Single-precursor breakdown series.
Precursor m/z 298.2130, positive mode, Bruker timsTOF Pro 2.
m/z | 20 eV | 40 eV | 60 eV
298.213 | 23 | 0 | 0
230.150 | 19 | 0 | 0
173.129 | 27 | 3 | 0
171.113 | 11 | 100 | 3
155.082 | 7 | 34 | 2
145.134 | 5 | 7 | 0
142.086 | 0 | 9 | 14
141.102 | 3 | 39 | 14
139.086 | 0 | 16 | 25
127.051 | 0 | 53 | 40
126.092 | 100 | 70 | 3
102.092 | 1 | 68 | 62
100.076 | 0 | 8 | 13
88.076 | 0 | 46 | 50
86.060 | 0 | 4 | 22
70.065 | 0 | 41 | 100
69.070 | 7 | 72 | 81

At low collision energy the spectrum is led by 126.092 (C7H12NO+); at high energy, 70.065 (C4H8N+) takes over.
adduct: [M+H]+
formula: C15H27N3O3
smiles: COCCN1CCCN(C(=O)N(C)C2CCCC2)CC1=O
